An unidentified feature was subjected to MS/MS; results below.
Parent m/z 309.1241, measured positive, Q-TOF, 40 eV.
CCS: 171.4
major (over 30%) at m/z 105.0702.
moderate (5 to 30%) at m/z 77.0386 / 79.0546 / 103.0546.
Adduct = [M+H-H2O]+
Neutral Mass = 326.1267
Precursor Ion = C18H17N2O3+
Fragments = 105.0702 C8H9+; 103.0546 C8H7+; 79.0546 C6H7+; 77.0386 C6H5+
Diagnostic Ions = 77.0386 = phenyl
Formula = C18H18N2O4
Rdbe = 11
Groups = carboxylic acid; amide; benzene ring; pyridine
Smiles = Cc1ccc(Cn2cccc(NC(=O)C3CC3C(=O)O)c2=O)cc1
